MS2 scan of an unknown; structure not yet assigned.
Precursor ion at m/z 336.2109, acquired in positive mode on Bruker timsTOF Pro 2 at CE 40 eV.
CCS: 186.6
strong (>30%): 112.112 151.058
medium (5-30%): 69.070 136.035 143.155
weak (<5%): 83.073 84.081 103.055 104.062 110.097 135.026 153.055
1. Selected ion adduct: [M+H]+
2. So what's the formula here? C18H29N3OS
3. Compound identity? 1-(1,3-dimethylpiperidin-4-yl)-1-methyl-3-{1-[4-(methylsulfanyl)phenyl]ethyl}urea
4. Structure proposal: CSc1ccc(C(C)NC(=O)N(C)C2CCN(C)CC2C)cc1
